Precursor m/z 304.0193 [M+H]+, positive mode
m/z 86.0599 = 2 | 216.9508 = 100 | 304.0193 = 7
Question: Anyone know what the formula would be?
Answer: C11H14INO
Question: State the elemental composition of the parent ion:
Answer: C11H15INO+
Question: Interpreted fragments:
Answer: 216.9508 C7H6I+
Question: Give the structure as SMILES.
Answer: Ic1ccc(CN2CCOCC2)cc1
Question: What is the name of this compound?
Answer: 4-(4-Iodobenzyl)morpholine
Question: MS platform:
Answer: Orbitrap ID-X
Question: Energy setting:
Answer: NCE 30%
